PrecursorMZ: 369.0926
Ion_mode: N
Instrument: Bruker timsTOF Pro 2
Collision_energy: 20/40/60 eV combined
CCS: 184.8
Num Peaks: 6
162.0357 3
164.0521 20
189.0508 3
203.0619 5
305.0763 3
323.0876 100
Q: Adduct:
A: [M+HCOO]-
Q: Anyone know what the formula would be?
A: C15H17FN2O3S
Q: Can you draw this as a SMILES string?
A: O=C1CCc2cc(C(=O)NCC3(O)CCSC3)c(F)cc2N1
